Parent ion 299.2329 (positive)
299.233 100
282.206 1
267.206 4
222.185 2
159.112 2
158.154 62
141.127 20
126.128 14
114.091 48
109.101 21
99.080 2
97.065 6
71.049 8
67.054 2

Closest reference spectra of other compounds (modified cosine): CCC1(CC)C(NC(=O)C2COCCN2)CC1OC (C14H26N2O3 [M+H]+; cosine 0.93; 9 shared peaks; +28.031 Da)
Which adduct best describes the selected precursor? [M+H]+
What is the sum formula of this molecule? C16H30N2O3
Annotate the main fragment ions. 158.154 C9H20NO+, 114.091 C6H12NO+, 109.101 C8H13+
Elucidated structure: CCC1(CC)C(NC(=O)C(N)C2CCOCC2)CC1OC
MS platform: Orbitrap ID-X
Collision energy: NCE 20
